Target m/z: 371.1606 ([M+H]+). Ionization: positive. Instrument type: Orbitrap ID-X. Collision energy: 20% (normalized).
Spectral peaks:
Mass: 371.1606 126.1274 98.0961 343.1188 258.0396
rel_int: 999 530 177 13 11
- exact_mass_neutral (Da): 370.1537
- Formula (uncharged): C21H26N2S2
- What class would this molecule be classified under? Organoheterocyclic compounds > Benzothiazines > Phenothiazines
- Canonical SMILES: CN1CCCCC1CCN1c2ccccc2Sc2ccc(SC)cc21
